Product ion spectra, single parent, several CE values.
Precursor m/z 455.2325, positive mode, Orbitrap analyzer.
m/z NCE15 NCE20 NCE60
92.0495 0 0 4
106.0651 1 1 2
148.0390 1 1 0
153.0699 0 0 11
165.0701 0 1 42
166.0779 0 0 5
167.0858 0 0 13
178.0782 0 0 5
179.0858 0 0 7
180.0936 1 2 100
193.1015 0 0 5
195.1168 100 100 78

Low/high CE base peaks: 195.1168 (C15H15+) / 180.0936 (C14H12+).
adduct	[M+H]+
fragments	195.1168 C15H15+, 180.0936 C14H12+
formula	C29H30N2O3
smiles	Cc1ccc(C(NC(=O)Cc2ccc(OCc3c(C)noc3C)cc2)c2ccccc2)c(C)c1
